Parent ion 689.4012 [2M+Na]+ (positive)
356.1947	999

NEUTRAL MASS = 333.2052
FORMULA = C18H27N3O3
FRAGMENTS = 356.1947 C18H27N3NaO3+
INSTRUMENT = Bruker timsTOF Pro 2
COLLISION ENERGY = 60 eV
CCS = 260.1
